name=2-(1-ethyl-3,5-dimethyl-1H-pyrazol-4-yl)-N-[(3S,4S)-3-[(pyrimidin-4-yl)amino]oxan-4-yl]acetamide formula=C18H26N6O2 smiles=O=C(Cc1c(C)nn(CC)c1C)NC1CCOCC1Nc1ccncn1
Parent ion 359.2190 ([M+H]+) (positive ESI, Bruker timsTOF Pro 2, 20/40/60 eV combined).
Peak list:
359.2202,100 [C18H27N6O2+] 341.2097,14 [C18H25N6O+] 195.1250,10 [C9H15N4O+] 178.0981,8 [C9H12N3O+] 165.1030,3 [C9H13N2O+] 148.0875,3 [C8H10N3+] 137.1081,56 [C8H13N2+] 109.0767,28 [C6H9N2+] 108.0561,2 [C5H6N3+] 96.0561,3 [C4H6N3+]
